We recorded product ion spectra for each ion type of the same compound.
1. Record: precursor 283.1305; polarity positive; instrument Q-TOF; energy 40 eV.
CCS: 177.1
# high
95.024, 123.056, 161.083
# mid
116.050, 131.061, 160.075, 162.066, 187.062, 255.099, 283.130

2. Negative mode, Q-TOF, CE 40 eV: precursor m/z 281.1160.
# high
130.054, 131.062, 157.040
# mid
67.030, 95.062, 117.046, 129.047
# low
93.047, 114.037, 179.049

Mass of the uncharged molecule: 282.1232 from 283.1305 as [M+H]+, 282.1233 from 281.1160 as [M-H]-.
Question: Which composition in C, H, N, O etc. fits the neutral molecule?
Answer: C14H14N6O
Question: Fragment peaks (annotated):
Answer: from the [M-H]- precursor, 129.047 C8H5N2-, 95.062 C5H7N2-, 93.047 C5H5N2-, 67.030 C3H3N2-
Question: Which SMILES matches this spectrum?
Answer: CCn1cc(C(=O)Nc2ccc(-n3ccnn3)cc2)cn1
